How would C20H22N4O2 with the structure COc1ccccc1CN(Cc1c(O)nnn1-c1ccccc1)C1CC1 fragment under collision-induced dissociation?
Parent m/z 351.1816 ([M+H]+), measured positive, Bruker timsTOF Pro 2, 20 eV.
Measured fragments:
91.054,3 (C7H7+) / 121.066,100 (C8H9O+) / 174.067,48 (C9H8N3O+) / 178.123,76 (C11H16NO+) / 294.125,11 (C17H16N3O2+) / 351.183,4 (C20H23N4O2+)
